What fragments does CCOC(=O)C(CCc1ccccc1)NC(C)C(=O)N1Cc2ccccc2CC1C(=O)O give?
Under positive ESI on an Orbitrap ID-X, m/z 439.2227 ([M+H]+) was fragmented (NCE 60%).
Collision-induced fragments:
44.0493:88(C2H6N+) 45.0333:84(C2H5O+) 56.0492:296(C3H6N+) 73.0643:49(C4H9O+) 91.0538:578(C7H7+) 102.0545:231(C4H8NO2+) 117.0694:999(C9H9+) 130.0858:228(C6H12NO2+) 132.0804:60(C9H10N+) 134.0960:125(C9H12N+) 160.1116:136(C11H14N+)
